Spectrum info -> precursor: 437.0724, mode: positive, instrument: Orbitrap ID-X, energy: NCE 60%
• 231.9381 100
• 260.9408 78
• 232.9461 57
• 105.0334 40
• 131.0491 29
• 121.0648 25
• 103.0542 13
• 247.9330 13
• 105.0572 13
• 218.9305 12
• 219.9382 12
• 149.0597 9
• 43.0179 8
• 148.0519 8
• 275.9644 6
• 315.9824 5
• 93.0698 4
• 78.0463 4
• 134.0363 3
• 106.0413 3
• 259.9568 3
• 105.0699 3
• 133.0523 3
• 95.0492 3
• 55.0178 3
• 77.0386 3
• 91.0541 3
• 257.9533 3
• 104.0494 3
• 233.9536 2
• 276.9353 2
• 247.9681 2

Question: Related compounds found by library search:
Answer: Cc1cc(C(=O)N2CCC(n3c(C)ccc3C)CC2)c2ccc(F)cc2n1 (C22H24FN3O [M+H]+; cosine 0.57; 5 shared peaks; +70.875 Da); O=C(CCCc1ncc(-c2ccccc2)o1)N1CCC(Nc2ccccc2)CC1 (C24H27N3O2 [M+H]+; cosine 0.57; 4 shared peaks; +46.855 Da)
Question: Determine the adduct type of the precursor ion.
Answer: [M+H]+
Question: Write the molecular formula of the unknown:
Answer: C19H21IN2O2
Question: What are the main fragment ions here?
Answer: 315.9824 C11H11INO2+, 275.9644 C9H9IO2+, 260.9408 C8H6IO2+, 232.9461 C7H6IO+, 231.9381 C7H5IO+, 103.0542 C8H7+, 93.0698 C7H9+, 43.0179 C2H3O+
Question: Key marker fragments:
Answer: 77.0386 = phenyl
Question: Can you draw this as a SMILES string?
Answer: CCOc1cc(CNCCc2ccccc2)cc(I)c1OCC#N
